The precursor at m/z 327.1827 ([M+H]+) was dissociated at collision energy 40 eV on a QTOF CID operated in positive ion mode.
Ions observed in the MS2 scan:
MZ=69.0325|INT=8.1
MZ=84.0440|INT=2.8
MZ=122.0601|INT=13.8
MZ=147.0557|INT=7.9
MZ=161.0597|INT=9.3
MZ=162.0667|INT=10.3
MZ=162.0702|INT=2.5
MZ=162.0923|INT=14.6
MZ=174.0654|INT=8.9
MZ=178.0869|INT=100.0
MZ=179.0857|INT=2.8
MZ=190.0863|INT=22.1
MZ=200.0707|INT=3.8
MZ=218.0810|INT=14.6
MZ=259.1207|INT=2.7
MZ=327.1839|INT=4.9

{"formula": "C18H22N4O2", "smiles": "c1(OCC(=O)N(C2CCCC2)C2CC2)cccc(-n2cncn2)c1"}
